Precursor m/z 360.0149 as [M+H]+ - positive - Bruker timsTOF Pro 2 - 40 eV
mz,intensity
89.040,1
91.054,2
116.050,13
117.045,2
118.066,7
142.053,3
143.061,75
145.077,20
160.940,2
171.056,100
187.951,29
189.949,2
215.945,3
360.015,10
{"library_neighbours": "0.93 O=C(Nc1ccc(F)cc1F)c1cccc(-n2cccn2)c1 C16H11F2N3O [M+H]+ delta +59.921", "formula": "C16H11BrFN3O", "fragments": "187.951 C6H4BrFN+, 171.056 C10H7N2O+, 143.061 C9H7N2+", "smiles": "O=C(Nc1ccc(Br)cc1F)c1cccc(-n2cccn2)c1"}
